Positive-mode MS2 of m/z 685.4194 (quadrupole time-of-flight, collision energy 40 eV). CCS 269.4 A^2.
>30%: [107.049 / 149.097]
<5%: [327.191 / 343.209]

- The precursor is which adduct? [2M+H]+
- So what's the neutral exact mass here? 342.2056
- what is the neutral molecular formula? C19H26N4O2
- Give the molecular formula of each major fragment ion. 149.097 C10H13O+; 107.049 C7H7O+
- SMILES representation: CC(C)Oc1ccc(CNC2CCC(=O)NC2c2cnn(C)c2)cc1
